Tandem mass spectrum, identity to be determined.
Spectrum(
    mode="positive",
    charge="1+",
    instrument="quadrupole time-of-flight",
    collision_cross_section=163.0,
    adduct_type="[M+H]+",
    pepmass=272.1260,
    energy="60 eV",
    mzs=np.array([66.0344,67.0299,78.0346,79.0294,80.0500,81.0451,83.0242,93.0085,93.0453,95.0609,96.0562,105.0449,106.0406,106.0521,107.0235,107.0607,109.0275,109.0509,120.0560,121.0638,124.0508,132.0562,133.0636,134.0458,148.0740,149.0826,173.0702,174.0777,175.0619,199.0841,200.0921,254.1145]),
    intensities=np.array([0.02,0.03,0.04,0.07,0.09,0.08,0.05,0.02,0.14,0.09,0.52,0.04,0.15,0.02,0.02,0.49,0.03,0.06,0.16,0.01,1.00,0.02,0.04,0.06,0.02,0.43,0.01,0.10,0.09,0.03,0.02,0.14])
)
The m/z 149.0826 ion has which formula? C7H9N4+. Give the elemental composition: C12H13N7O. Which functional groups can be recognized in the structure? amide; pyrazole; pyrimidine. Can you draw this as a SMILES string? Cc1cc(C)n2nc(C(=O)Nc3ccn(C)n3)nc2n1.
